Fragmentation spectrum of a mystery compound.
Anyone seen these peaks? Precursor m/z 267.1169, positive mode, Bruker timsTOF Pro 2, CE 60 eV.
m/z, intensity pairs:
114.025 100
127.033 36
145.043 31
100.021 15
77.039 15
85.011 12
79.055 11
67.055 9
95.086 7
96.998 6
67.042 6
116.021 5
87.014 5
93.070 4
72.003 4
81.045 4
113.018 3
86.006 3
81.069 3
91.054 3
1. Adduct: [M+H]+
2. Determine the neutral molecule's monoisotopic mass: 266.1089
3. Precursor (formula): C13H19N2O2S+
4. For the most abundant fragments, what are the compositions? 145.043 C5H9N2OS+; 127.033 C5H7N2S+; 114.025 C4H6N2S+; 100.021 C4H6NS+; 95.086 C7H11+; 79.055 C6H7+; 77.039 C6H5+; 67.055 C5H7+
5. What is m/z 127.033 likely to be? C5H7N2S+
6. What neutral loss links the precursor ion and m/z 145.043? C8H10O
7. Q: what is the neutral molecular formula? C13H18N2O2S
8. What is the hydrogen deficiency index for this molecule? 6
9. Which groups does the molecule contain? amide; alcohol; thiazole
10. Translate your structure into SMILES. O=C(Nc1ncc(CCO)s1)C1CC12CCCC2
